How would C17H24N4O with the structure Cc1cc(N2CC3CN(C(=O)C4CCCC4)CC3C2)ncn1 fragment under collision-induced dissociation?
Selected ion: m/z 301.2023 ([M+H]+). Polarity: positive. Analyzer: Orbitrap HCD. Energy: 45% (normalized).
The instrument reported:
* 41.0386 -> 2.3 [C3H5+]
* 44.0495 -> 3.0 [C2H6N+]
* 69.0697 -> 62.8 [C5H9+]
* 95.0603 -> 4.2 [C5H7N2+]
* 97.0646 -> 3.1 [C6H9O+]
* 205.1449 -> 100.0 [C11H17N4+]
* 229.1337 -> 10.2
* 301.2029 -> 33.8 [C17H25N4O+]
